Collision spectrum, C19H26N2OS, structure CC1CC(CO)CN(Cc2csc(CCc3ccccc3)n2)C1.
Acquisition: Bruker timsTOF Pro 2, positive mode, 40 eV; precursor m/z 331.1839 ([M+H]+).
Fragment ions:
70.9950 8
110.0965 2
128.0625 2
128.1077 4
132.0812 5
142.1230 3
161.0427 5
168.0814 12
169.0885 8
187.0459 3
202.0693 100
204.0676 6
331.1841 4
